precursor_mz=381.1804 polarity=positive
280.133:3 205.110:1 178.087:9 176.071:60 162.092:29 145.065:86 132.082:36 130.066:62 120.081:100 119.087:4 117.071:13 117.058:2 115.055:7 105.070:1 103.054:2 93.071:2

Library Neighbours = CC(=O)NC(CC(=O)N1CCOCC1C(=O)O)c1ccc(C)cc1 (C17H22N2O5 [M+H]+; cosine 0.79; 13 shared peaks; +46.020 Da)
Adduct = [M+H]+
Neutral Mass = 380.1736
Formula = C22H24N2O4
Fragments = 176.071 C10H10NO2+, 145.065 C10H9O+, 132.082 C9H10N+, 130.066 C9H8N+, 120.081 C8H10N+
Smiles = CC(=O)NC(CC(=O)N1Cc2ccccc2CC1C(=O)O)c1ccc(C)cc1
Instrument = Bruker timsTOF Pro 2
Collision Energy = 40 eV
Ccs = 194.2
